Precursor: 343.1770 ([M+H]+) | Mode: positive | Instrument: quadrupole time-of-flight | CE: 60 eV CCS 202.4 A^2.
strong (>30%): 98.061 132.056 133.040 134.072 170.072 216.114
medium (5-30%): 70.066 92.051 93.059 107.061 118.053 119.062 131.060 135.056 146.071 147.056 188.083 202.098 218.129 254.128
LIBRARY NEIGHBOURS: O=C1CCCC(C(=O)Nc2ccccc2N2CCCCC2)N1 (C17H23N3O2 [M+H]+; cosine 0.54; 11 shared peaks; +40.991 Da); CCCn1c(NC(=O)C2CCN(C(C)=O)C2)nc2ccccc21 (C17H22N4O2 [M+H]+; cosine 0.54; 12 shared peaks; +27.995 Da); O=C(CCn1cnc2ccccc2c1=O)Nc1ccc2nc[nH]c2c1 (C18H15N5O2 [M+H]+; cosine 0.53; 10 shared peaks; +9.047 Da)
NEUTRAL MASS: 342.1692
FORMULA: C18H22N4O3
PRECURSOR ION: C18H23N4O3+
NAME: N-[4-(5-tert-butyl-1,2,4-oxadiazol-3-yl)phenyl]-6-oxopiperidine-3-carboxamide
SMILES: CC(C)(C)c1nc(-c2ccc(NC(=O)C3CCC(=O)NC3)cc2)no1
